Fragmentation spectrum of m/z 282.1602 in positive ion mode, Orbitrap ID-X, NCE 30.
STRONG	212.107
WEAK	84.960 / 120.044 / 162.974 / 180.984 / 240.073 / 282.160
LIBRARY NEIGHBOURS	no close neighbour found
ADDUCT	[M+H]+
CANDIDATE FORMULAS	C17H19N3O (+0.4 ppm), C9H21ClFN7 (-0.6 ppm), C7H17F2N9O (+1.8 ppm), C9H23N5O3S (+2.7 ppm), C14H20FN3O2 (-3.7 ppm)
FORMULA	C17H19N3O
GROUPS	phenol, aniline nitrogen, benzene ring
NAME	phentolamine
SMILES	C(C1=NCCN1)N(c1ccc(C)cc1)c1cccc(O)c1
